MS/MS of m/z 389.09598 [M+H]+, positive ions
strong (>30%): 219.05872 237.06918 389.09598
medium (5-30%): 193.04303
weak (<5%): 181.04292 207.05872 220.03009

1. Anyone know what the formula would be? C19H17FN2O4S
2. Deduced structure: C1C(OC(=O)COc2ccc(F)cc2)CN1c1nc2c(OC)cccc2s1
3. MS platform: Orbitrap ID-X
4. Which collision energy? 20% (normalized)
